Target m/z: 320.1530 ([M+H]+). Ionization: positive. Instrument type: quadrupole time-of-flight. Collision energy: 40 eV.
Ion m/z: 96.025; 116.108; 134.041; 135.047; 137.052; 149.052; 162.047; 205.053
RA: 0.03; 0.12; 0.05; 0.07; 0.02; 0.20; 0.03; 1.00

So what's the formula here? C15H18FN5O2. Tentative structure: C(=O)(Nc1ccn(-c2ncccc2F)n1)N1CCOCC1CC.
